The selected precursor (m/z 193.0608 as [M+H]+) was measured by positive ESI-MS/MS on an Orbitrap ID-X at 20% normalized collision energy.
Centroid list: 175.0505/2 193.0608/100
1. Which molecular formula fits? C9H8N2O3
2. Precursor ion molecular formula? C9H9N2O3+
3. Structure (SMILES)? COc1ccn2ccnc2c1C(=O)O
4. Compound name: 7-METHOXYIMIDAZO[1,2-A]PYRIDINE-8-CARBOXYLIC ACID
